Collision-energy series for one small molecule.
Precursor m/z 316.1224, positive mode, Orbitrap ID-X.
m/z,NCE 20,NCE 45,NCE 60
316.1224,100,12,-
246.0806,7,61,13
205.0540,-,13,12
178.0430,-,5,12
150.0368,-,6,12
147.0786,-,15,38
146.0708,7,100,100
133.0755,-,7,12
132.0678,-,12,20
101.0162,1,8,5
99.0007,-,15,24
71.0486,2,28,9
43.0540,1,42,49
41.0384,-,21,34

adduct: [M+H]+
formula: C15H17N5OS
name: 2-methyl-N-[2-methyl-4-(3-methyl[1,2,4]triazolo[3,4-b][1,3,4]thiadiazol-6-yl)phenyl]propanamide
smiles: Cc1cc(-c2nn3c(C)nnc3s2)ccc1NC(=O)C(C)C
